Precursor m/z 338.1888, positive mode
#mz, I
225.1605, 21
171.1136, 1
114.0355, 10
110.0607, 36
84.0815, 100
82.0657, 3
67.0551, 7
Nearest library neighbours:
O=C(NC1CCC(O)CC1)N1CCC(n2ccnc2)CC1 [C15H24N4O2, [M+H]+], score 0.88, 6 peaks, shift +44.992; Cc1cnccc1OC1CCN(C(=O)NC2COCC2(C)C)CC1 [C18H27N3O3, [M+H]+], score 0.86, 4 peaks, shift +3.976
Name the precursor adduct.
[M+H]+
Neutral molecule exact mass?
337.1802
Which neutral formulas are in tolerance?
C16H29ClFNO3 (-1.4 ppm), C17H27N3O2S (-2.6 ppm), C17H24FN3O3 (+4.0 ppm), C12H25ClFN7O (+6.6 ppm), C12H24F5N3O2 (+7.9 ppm); 31 CHNOPSFCl formulas within 10 ppm
Neutral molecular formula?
C17H24FN3O3
Any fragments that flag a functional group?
84.0815 = tetrahydropyridinium (piperidine type)
What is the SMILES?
CC1(C)COCC1NC(=O)N1CCC(Oc2ncccc2F)CC1
Instrument:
Bruker timsTOF Pro 2
CE:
40 eV
Collision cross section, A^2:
180.9
